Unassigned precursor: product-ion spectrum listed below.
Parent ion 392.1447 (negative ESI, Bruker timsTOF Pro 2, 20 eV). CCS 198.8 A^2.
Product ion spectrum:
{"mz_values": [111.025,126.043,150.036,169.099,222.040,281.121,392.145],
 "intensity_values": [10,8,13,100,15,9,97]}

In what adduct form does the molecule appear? [M-H]-
Neutral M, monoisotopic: 393.1522
Proposed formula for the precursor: C19H23FN3O3S-
Major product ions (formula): 222.040 C11H9FNOS-, 169.099 C8H13N2O2-, 126.043 C5H6N2O2-
Loss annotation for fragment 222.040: C8H14N2O2
Empirical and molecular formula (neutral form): C19H24FN3O3S
What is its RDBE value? 9
Can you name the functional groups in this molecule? amide; benzene ring; thiazole; aryl fluoride
Predicted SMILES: c1cc(OCc2nc(C)c(C(=O)NC(CC)(C(N)=O)C(C)C)s2)ccc1F
